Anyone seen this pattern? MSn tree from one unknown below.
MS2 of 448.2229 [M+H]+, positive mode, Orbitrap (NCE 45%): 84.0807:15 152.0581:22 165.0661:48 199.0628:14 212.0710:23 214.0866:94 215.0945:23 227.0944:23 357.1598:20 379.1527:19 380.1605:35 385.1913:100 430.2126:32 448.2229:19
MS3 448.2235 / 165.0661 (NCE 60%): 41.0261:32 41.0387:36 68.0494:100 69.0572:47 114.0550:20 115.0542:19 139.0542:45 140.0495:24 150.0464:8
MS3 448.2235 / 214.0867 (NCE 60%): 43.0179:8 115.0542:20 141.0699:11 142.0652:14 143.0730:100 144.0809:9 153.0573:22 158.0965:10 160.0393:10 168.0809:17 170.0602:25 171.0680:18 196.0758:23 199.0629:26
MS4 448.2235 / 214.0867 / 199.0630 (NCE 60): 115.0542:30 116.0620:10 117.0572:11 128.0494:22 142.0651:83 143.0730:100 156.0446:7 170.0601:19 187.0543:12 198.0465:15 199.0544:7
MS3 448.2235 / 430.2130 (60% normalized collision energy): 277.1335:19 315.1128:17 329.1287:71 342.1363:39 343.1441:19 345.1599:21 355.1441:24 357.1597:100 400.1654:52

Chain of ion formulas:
C26H30N3O4+, minus C18H21NO2 gives C8H9N2O2+
C26H30N3O4+, minus C13H18N2O2 gives C13H12NO2+, minus CH3 gives C12H9NO2+
C26H30N3O4+, minus H2O gives C26H28N3O3+
Question: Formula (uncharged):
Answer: C26H29N3O4
Question: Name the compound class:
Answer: Benzopyrans / 1-benzopyrans
Question: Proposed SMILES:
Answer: N12CCCC13CC1C(C)(C)C4=Nc5c(ccc6c5C=CC(C)(C)O6)C4(O)CC1(NC3=O)C2=O
Question: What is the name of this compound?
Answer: Taichunamide H
Question: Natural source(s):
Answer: Aspergillus versicolor
